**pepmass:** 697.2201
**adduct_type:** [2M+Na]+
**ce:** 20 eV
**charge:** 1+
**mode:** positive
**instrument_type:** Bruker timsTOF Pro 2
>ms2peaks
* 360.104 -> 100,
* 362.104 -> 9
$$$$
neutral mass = 337.1148
formula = C17H20FNO3S
